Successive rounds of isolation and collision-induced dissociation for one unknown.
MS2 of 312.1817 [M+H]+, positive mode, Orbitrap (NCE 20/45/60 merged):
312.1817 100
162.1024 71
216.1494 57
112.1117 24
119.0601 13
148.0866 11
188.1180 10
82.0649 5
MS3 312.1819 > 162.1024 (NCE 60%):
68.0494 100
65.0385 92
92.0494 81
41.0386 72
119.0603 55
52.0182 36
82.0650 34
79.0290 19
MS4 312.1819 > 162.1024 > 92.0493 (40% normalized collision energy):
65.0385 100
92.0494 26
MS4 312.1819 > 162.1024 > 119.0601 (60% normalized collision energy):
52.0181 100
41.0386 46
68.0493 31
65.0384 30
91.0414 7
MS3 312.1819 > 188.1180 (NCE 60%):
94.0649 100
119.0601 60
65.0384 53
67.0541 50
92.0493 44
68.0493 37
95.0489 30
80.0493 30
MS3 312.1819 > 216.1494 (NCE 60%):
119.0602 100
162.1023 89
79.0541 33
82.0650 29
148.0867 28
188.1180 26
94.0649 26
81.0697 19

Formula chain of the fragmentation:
C17H22N5O+ -(C8H10N2O)-> C9H12N3+ -(C3H6N2)-> C6H6N+
C17H22N5O+ -(C8H10N2O)-> C9H12N3+ -(C2H5N)-> C7H7N2+
C17H22N5O+ -(C6H8N2O)-> C11H14N3+
C17H22N5O+ -(C4H4N2O)-> C13H18N3+
- Suggest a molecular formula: C17H21N5O
- Annotated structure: c1cnc(OCC2CCCN(c3ccnc(C4CC4)n3)C2)nc1
